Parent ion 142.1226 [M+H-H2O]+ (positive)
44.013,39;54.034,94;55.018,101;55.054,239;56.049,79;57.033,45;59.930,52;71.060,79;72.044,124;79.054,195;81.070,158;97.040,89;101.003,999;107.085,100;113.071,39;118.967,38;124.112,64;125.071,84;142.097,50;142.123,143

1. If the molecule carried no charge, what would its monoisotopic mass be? 159.1259
2. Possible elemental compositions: C8H17NO2 (-0.3 ppm)
3. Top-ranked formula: C8H17NO2
4. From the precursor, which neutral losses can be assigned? H2O (water) to 124.112
5. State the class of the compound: Lipids and lipid-like molecules > Fatty Acyls > Fatty acids and conjugates
6. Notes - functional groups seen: carboxylic acid, primary amine, long alkyl chain
7. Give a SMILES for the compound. NCCCCCCCC(=O)O
8. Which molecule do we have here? 8-Aminooctanoic acid
9. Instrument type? Orbitrap ID-X, MSn scans merged into one pseudo-MS2
10. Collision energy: merged NCE 20/30/40/60
